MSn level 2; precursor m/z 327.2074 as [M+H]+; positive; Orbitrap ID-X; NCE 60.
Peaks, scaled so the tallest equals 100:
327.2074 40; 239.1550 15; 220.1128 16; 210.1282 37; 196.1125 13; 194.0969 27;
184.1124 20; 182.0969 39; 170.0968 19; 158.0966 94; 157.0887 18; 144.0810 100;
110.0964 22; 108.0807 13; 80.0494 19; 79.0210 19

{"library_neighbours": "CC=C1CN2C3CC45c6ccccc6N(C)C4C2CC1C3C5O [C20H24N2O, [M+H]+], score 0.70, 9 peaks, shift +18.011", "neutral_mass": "326.1994", "formula": "C20H26N2O2", "np_class": "Alkaloids; Tryptophan alkaloids; Corynanthe type", "smiles": "CCC1C2CC3C4N(C)c5ccccc5C45CC(C2C5O)N3C1O", "name": "Aritmina"}
